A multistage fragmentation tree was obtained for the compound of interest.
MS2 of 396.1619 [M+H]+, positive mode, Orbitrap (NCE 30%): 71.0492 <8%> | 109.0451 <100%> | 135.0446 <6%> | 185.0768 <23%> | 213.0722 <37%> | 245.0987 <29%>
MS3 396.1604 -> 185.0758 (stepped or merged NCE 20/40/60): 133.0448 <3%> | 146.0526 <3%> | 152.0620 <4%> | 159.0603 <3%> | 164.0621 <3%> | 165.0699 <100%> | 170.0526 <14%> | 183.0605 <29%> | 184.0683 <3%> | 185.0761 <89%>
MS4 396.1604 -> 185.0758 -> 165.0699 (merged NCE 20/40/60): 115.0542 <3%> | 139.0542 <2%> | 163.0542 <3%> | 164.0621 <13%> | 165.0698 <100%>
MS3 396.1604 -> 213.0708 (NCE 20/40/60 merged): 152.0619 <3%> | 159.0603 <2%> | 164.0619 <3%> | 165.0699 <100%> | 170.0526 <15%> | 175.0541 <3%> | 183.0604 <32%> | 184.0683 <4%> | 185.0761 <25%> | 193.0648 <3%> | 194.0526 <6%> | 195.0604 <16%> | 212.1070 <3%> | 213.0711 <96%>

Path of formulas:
C23H23FNO4+ -(C10H13NO4)-> C13H10F+ -(FH)-> C13H9+
C23H23FNO4+ -(C9H13NO3)-> C14H10FO+
Based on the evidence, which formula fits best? C23H22FNO4. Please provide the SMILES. c1cc(C(=O)O)ccc1CNCc1cccc(OC)c1OCc1ccccc1F.
